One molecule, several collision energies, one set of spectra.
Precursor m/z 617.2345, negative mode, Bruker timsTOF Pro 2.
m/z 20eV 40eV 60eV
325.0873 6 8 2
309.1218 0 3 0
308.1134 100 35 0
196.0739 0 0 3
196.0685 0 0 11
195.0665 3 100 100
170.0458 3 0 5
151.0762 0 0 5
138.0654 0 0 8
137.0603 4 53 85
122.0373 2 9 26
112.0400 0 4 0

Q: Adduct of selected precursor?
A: [2M-H]-
Q: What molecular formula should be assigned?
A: C15H19NO6
Q: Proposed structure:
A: COc1cc(C)ccc1OCC(=O)N1CCOCC1C(=O)O
Q: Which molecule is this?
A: 4-[2-(2-methoxy-4-methylphenoxy)acetyl]morpholine-3-carboxylic acid
